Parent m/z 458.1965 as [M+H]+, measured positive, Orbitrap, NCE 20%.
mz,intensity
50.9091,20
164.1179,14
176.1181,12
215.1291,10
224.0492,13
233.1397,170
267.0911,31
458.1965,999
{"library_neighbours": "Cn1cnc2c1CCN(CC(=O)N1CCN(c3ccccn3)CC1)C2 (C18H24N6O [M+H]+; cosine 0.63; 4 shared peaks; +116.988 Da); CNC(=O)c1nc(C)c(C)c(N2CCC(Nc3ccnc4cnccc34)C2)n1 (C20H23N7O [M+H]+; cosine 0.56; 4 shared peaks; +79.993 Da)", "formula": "C21H27N7O3S", "fragments": "267.0911 C11H15N4O2S+, 233.1397 C12H17N4O+", "smiles": "N(C)(CC(=O)N1CCN(c2ccccn2)CC1)S(=O)(=O)c1ccc2c(c1)nnn2C(C)C"}
